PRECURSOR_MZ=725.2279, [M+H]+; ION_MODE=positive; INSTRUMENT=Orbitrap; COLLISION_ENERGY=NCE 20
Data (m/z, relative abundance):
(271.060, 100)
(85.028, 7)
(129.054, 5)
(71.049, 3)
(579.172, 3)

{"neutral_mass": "724.2215", "precursor_ion": "C33H41O18+", "fragments": "271.060 C15H11O5+; 129.054 C6H9O3+; 85.028 C4H5O2+; 71.049 C4H7O+", "formula": "C33H40O18", "rdbe": "14", "class": "Flavonoids / Flavonoid glycosides", "np_class": "Shikimates and Phenylpropanoids > Flavonoids > Flavones", "groups": "phenol, alcohol, glycoside, benzene ring", "smiles": "CC1OC(OCC2OC(Oc3cc(O)c4c(=O)cc(-c5ccc(O)cc5)oc4c3)C(OC3OC(C)C(O)C(O)C3O)C(O)C2O)C(O)C(O)C1O", "name": "Ligustroflavone"}
